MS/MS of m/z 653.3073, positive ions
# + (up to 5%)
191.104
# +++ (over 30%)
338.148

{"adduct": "[2M+Na]+", "formula": "C17H21N3O3", "smiles": "C=CCc1cc(CNC(=O)c2cnn(C)c2)cc(OC)c1OC", "instrument": "Bruker timsTOF Pro 2", "collision_energy": "stepped 20/40/60 eV", "ccs": "247.1"}
